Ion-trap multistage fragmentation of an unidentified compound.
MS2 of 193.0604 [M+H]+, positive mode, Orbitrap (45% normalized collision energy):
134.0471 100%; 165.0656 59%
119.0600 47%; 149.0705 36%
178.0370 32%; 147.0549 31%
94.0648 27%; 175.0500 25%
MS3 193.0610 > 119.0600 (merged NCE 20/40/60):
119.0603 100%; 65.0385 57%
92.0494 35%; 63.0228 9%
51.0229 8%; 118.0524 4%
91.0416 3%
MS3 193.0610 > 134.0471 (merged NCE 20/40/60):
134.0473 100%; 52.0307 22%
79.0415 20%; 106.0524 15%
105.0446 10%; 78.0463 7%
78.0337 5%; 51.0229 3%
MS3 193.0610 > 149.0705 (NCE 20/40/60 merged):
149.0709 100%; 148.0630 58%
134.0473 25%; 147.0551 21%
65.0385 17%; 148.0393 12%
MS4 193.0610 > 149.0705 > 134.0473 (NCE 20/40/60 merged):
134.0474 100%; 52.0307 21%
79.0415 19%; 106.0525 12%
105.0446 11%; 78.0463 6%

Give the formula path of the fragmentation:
C9H9N2O3+ -(C2H2O3)-> C7H7N2+
C9H9N2O3+ -(C2H3O2)-> C7H6N2O+
C9H9N2O3+ -(CO2)-> C8H9N2O+ -(CH3)-> C7H6N2O+
Question: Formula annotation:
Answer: C9H8N2O3
Question: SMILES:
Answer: Cn1ncc2c(O)cc(C(=O)O)cc21
Question: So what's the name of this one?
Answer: 4-hydroxy-1-methyl-1H-indazole-6-carboxylic acid
